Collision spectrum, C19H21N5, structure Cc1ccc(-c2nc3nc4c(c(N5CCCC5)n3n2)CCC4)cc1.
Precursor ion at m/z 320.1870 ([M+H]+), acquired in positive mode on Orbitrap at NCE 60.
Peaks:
strong (>30%): 320.1871 [C19H22N5+]
medium (5-30%): 91.0542 [C7H7+] 121.0760 134.0713 136.1120 144.0808 146.0712 154.0651 159.0916 160.0869 161.1073 163.1230 171.0918 173.0950 188.1184 249.1137 [C15H13N4+] 278.1404 [C16H16N5+]
weak (<5%): 120.0807
